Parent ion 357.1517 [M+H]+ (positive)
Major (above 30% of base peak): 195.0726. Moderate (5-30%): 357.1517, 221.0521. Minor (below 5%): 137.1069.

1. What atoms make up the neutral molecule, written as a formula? C19H18F2N4O
2. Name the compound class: Organoheterocyclic compounds > Quinolines and derivatives > Haloquinolines
3. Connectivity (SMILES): Cc1cc(NC(=O)Nc2ccc(N(C)C)cc2)c2cc(F)cc(F)c2n1
4. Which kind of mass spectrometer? Orbitrap ID-X
5. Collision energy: merged NCE 20/30/60
